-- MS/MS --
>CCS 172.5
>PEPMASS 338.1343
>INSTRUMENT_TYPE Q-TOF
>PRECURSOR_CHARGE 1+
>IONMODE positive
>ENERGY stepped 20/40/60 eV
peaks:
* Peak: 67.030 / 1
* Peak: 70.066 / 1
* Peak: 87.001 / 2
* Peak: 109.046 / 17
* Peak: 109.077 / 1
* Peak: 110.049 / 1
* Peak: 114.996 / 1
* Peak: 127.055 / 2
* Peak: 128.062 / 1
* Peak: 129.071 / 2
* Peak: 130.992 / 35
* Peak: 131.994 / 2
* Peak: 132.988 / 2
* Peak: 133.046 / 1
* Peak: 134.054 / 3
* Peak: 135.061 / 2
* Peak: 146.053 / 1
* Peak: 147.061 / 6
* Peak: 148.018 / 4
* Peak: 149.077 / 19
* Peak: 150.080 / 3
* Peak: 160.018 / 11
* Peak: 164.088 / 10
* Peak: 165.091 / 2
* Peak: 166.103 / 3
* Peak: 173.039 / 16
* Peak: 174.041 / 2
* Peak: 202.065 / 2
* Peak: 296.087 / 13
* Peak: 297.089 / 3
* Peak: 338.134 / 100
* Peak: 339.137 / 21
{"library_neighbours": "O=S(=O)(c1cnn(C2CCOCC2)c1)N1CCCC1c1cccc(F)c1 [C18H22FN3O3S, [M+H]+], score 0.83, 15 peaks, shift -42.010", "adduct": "[M+H]+", "formula": "C16H20FN3O2S", "fragments": "149.077 C10H10F+, 130.992 C3H3N2O2S+, 109.046 C7H6F+", "rdbe": "8", "smiles": "CC(C)n1cnc(S(=O)(=O)N2CCC(c3cccc(F)c3)C2)c1"}
